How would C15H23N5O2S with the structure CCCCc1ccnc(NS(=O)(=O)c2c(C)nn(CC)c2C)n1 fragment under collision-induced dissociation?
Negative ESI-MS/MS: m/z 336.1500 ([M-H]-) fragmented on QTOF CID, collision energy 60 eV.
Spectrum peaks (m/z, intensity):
148.087 [1.00] = C8H10N3-
150.102 [0.52] = C8H12N3-
92.025 [0.34] = C4H2N3-
92.027 [0.27]
108.057 [0.27] = C5H6N3-
106.040 [0.16] = C5H4N3-
65.014 [0.14]
150.107 [0.14]
CCS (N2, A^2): 179.5
